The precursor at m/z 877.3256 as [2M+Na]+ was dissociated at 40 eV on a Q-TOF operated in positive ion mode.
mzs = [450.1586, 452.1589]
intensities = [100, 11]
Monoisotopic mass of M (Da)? 427.1678. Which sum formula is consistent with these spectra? C21H25N5O3S.
